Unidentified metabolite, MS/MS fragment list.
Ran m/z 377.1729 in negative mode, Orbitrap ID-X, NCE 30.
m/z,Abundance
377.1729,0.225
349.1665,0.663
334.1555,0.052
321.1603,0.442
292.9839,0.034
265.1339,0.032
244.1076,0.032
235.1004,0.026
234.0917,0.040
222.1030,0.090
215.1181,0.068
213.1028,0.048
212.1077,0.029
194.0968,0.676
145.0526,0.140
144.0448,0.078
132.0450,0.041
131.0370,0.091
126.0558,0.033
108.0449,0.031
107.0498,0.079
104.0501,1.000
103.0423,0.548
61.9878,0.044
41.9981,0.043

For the [M-H]- case the neutral comes to 377.1729 + 1.0073 = 378.1802 Da.
Considering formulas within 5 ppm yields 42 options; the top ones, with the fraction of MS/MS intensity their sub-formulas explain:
C20H22N6O2 -0.7 ppm, 98%
C11H24FN10O2P -0.9 ppm, 98%
C12H26N8O4S +1.1 ppm, 97%
C12H24ClFN10O -1.4 ppm, 96%
C17H23FN6O3 -3.7 ppm, 98%
Equal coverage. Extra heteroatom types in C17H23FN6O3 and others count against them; C20H22N6O2 stands (-0.7 ppm, RDBE 13).
Here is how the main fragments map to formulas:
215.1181 C13H15N2O-, loss of C7H6N4O
144.0448 C9H6NO-, loss of C11H15N5O
107.0498 C7H7O-, loss of C13H14N6O
104.0501 C7H6N-, loss of C13H15N5O2
103.0423 C7H5N-, loss of C13H16N5O2
Substructures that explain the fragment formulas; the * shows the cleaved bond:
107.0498 *OCc1ccccc1
Confirmed: O=C(CN1CCC(OCc2ccccc2)C1)Nc1cccc(-c2nn[nH]n2)c1 (C20H22N6O2).
